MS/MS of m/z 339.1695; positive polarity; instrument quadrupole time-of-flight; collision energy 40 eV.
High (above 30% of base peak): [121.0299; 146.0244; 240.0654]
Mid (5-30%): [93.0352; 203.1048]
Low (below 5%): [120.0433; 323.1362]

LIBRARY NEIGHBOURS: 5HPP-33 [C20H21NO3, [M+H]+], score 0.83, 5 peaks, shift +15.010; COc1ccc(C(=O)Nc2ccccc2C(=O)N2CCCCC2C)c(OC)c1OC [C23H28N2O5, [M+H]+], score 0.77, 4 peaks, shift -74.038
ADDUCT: [M+H]+
CANDIDATE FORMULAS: C14H23N6O2P (+0.6 ppm), C20H22N2O3 (-2.4 ppm), C15H28ClFN2OS (+8.1 ppm), C14H28FN2O2PS (+8.6 ppm); 45 CHNOPSFCl formulas within 10 ppm
FORMULA: C20H22N2O3
SMILES: NC(=O)c1ccccc1NC(=O)c1cccc(OC2CCCCC2)c1
